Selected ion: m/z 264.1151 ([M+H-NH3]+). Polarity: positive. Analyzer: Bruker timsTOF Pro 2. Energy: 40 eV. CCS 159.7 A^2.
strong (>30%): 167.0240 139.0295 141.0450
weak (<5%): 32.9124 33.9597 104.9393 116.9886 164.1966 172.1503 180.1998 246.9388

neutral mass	280.1342
formula	C15H21ClN2O
smiles	C(N)C1CCC(NC(=O)c2cc(C)c(C)cc2Cl)C1
